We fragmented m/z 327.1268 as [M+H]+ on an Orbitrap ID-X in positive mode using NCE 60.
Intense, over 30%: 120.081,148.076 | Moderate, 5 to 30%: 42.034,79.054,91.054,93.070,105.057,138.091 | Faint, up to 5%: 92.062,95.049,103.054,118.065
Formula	C17H18N4OS
Fragments	148.076 C9H10NO+, 120.081 C8H10N+, 42.034 C2H4N+
Smiles	Cc1sc(-c2ccn[nH]2)cc1NC(=O)c1cccc(N(C)C)c1
Name	3-(DIMETHYLAMINO)-N-[2-METHYL-5-(1H-PYRAZOL-5-YL)THIOPHEN-3-YL]BENZAMIDE
